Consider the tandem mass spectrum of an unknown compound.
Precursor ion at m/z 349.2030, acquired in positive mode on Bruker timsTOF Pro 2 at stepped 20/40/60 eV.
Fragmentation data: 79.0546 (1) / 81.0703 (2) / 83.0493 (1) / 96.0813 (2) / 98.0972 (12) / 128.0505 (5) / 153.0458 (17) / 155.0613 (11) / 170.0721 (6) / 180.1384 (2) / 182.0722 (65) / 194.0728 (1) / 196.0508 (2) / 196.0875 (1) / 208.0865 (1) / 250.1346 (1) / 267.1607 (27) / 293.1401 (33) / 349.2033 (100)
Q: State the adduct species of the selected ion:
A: [M+H]+
Q: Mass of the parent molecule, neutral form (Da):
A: 348.1950
Q: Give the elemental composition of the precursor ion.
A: C21H25N4O+
Q: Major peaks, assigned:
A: 293.1401 C17H17N4O+, 267.1607 C16H19N4+, 182.0722 C11H8N3+, 153.0458 C10H5N2+, 98.0972 C6H12N+
Q: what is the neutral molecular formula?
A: C21H24N4O
Q: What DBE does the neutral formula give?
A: 12
Q: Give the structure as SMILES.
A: N#Cc1cc2ccccc2nc1NCC1CCCN(C(=O)CC2CC2)C1
